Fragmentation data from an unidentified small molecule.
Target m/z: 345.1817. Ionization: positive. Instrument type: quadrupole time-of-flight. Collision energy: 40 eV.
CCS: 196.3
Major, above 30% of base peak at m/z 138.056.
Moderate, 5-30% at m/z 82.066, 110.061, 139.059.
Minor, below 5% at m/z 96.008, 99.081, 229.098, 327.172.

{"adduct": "[M+H]+", "formula": "C19H24N2O4", "name": "N-{4-[(oxan-4-yl)methoxy]phenyl}-5-(propan-2-yl)-1,3-oxazole-4-carboxamide", "smiles": "CC(C)c1ocnc1C(=O)Nc1ccc(OCC2CCOCC2)cc1"}
